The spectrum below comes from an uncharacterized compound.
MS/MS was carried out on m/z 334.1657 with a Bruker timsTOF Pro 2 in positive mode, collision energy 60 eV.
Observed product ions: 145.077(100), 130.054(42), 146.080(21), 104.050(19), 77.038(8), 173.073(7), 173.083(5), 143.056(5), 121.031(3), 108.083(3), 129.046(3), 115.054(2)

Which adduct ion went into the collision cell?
[M+H]+
Give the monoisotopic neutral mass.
333.1590
Any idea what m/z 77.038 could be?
C6H5+
Composition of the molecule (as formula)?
C19H19N5O
IHD?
13
Enter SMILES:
Cc1nc2cc(C(=O)NCc3nc4ccccc4n3C)ccc2n1C
